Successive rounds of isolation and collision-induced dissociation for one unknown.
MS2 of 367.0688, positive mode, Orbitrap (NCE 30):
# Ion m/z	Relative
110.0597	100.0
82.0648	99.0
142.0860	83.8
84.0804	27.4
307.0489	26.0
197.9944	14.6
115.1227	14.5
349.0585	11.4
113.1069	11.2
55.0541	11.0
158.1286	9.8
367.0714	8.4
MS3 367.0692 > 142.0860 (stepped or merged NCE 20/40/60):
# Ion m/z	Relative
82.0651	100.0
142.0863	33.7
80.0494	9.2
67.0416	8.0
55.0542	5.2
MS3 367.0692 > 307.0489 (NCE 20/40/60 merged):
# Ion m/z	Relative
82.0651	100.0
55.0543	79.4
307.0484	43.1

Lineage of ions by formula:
C16H16ClN2O6+ -(C9H4ClNO4)-> C7H12NO2+
C16H16ClN2O6+ -(C2H4O2)-> C14H12ClN2O4+
Adduct	[M+H]+
Formula	C16H15ClN2O6
Smiles	COC(=O)C1CCN2C(=O)N(c3cc4c(cc3Cl)OCO4)C(=O)C2C1
